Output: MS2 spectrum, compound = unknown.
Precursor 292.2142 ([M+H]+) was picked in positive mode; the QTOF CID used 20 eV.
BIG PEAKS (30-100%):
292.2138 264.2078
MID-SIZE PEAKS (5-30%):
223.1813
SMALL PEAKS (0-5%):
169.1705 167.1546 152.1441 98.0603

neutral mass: 291.2059
fragments: 169.1705 C10H21N2+; 152.1441 C10H18N+
formula: C15H25N5O
smiles: n1ncc(CC(=O)N2CCC(C3CCN(C)CC3)C2)n1C
name: 2-(1-methyl-1H-1,2,3-triazol-5-yl)-1-[3-(1-methylpiperidin-4-yl)pyrrolidin-1-yl]ethan-1-one
